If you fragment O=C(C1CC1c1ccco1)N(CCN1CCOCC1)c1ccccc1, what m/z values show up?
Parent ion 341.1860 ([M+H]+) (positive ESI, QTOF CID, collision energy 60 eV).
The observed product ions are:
(77.0390,100) [C6H5+]
(79.0546,89) [C6H7+]
(107.0496,43) [C7H7O+]
(118.0654,7) [C8H8N+]
(120.0811,19) [C8H10N+]
(128.0498,14) [C9H6N+]
(172.0763,37) [C11H10NO+]
(180.0812,5) [C13H10N+]
